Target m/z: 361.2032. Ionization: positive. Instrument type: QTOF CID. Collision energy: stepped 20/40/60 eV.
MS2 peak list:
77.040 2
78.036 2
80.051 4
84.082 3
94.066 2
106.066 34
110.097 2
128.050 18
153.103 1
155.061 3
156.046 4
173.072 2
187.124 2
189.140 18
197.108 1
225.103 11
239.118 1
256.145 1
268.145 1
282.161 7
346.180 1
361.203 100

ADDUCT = [M+H]+
FORMULA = C22H24N4O
SMILES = CC(c1ccncc1)N1CCC(NC(=O)c2nccc3ccccc23)CC1
